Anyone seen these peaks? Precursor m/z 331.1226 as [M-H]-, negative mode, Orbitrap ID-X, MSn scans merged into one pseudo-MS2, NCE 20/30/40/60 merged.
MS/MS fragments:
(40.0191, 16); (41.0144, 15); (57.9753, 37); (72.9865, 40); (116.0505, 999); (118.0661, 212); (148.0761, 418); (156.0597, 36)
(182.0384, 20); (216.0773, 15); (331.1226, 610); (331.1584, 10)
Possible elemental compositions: C13H24ClF3N2S (-0.6 ppm), C16H20N4O2S (-2.5 ppm), C10H19F3N4O5 (-2.6 ppm), C17H26Cl2O2 (-3.3 ppm), C16H17FN4O3 (+4.2 ppm); 33 CHNOPSFCl formulas within 5 ppm. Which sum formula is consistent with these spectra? C16H20N4O2S. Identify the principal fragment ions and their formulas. 156.0597 C6H10N3S-; 148.0761 C9H10NO-; 118.0661 C8H8N-; 116.0505 C8H6N-. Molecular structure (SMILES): CCCCc1nnc(NC(=O)N2CC(CO)c3ccccc32)s1.
